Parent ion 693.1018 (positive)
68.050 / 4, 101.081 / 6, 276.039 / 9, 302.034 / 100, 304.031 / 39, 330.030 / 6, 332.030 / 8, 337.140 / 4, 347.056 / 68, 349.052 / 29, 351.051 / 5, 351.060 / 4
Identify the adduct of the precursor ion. [2M+H]+. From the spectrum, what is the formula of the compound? C14H16Cl2N2O4. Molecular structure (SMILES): COC1CC(C(N)=O)N(C(=O)COc2cc(Cl)ccc2Cl)C1. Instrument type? Bruker timsTOF Pro 2. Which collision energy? stepped 20/40/60 eV. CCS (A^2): 236.2.
